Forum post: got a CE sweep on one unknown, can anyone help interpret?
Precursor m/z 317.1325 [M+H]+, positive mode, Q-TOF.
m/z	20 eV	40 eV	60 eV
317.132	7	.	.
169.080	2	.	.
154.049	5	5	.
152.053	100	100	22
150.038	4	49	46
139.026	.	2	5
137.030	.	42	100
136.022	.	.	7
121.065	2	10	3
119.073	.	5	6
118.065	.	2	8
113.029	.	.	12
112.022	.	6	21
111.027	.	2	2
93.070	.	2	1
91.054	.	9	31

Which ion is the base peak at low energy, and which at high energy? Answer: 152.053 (C8H10NS+) and 137.030 (C7H7NS+), respectively.
MS2 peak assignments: 152.053 C8H10NS+; 150.038 C8H8NS+; 137.030 C7H7NS+; 113.029 C5H7NS+; 112.022 C5H6NS+; 91.054 C7H7+
Deduce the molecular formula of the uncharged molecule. C17H20N2O2S
SMILES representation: COc1ccccc1CC(=O)NC(c1nc(C)cs1)C1CC1
What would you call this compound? N-[cyclopropyl(4-methyl-1,3-thiazol-2-yl)methyl]-2-(2-methoxyphenyl)acetamide
